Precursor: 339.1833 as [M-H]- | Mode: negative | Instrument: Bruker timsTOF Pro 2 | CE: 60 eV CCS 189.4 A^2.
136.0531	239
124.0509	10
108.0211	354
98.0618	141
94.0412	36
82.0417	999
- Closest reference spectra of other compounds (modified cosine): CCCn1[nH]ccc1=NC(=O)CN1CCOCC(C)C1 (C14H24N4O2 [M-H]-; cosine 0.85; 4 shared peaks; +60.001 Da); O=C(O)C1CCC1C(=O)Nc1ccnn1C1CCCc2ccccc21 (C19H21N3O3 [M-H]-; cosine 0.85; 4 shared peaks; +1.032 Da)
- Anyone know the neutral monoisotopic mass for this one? 340.1899
- Which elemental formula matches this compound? C19H24N4O2
- Deduce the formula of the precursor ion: C19H23N4O2-
- Best-matching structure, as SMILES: n1ccc(NC(=O)CCNC(=O)C2CC2C)n1CCc1ccccc1
- Give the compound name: 3-[(2-methylcyclopropyl)formamido]-N-[1-(2-phenylethyl)-1H-pyrazol-5-yl]propanamide
